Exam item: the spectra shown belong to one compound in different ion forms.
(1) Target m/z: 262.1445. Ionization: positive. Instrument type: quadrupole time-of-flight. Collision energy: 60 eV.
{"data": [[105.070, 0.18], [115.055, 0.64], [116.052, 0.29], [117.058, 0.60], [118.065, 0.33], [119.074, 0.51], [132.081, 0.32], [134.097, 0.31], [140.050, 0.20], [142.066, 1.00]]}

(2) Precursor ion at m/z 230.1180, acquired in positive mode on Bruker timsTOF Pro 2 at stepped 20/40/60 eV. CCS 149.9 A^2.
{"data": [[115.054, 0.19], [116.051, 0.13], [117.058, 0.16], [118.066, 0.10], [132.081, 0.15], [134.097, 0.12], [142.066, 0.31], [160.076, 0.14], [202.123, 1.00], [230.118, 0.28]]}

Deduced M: 261.1372 from 262.1445 as [M+H]+, 261.1369 from 230.1180 as [M+H-CH3OH]+.
Molecular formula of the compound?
C15H19NO3
Give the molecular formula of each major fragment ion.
from the [M+H]+ precursor, 142.066 C10H8N+, 119.074 C8H9N+, 118.065 C8H8N+, 117.058 C8H7N+, 115.055 C9H7+
Annotation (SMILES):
COC(=O)CCCC(=O)N1CCc2c(C)cccc21
